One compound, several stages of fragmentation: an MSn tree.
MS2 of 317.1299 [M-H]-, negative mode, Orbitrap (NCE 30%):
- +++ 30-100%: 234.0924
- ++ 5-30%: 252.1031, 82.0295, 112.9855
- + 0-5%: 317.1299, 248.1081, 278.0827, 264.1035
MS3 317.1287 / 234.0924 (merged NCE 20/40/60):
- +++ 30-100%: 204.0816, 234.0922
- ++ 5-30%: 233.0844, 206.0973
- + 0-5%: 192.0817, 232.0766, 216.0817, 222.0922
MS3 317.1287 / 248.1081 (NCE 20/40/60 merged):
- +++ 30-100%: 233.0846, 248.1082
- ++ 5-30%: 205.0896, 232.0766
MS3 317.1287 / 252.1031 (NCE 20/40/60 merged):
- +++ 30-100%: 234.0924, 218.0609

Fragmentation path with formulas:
C20H17N2O2-, minus C4H5NO gives C16H12NO-
Determine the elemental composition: C20H18N2O2
What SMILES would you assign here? COc1cccc(-c2cc(C(=O)NC3CC3)c3ccccc3n2)c1
